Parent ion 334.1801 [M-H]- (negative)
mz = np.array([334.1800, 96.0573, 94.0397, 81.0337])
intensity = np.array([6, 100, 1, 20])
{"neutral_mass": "335.1870", "candidate_formulas": "C15H22FN7O (+1.2 ppm), C15H30FN3S2 (+2.6 ppm), C10H22F5N7 (+5.0 ppm), C17H25N3O4 (+8.6 ppm); 26 CHNOPSFCl formulas within 10 ppm", "formula": "C15H22FN7O", "groups": "tertiary amine, urea, pyrrolidine, pyrazole", "smiles": "Cn1cc(CN2CC(F)CC2CNC(=O)Nc2ccnn2C)cn1", "instrument": "Bruker timsTOF Pro 2", "collision_energy": "20/40/60 eV combined", "ccs": "176.4"}
